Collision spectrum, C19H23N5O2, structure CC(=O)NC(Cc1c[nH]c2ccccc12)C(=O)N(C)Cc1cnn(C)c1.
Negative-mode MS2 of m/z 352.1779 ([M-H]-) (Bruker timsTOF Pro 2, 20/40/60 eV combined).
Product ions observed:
>30%: m/z 223.120 [C10H15N4O2-]
5-30%: m/z 81.046 [C4H5N2-] 87.057 98.025 [C4H4NO2-] 129.068 [C5H9N2O2-] 352.179 [C19H22N5O2-]
<5%: m/z 164.084 [C8H10N3O-] 181.110 [C8H13N4O-]
CCS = 183.4
